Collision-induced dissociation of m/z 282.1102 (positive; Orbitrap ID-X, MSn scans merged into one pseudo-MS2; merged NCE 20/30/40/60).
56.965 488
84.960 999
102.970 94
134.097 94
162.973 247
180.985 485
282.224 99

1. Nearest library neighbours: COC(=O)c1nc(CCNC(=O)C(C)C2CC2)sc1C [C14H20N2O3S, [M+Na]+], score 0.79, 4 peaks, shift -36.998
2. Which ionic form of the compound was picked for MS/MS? [M+Na]+
3. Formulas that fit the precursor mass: C15H17NO3 (+0.5 ppm), C8H17N7OS (-2.1 ppm), C10H20F3NOS (-3.1 ppm); 9 CHNOPSFCl formulas within 5 ppm
4. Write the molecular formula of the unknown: C15H17NO3
5. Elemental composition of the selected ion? C15H17NNaO3+
6. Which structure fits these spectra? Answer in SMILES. CC1(C)C2CN(C(=O)c3ccc(C(=O)O)cc3)CC21
